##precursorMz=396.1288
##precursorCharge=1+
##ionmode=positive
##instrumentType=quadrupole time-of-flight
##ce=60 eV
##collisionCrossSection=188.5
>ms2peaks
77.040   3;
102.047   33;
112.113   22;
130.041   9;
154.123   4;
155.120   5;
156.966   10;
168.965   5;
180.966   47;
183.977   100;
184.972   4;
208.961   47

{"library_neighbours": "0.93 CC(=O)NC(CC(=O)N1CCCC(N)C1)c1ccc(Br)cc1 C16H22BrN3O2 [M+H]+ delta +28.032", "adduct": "[M+H]+", "neutral_mass": "395.1208", "formula": "C18H26BrN3O2", "groups": "amide, primary amine, benzene ring, piperidine, aryl bromide", "smiles": "CC(=O)NC(CC(=O)N1CCCC(C(C)N)C1)c1ccc(Br)cc1"}
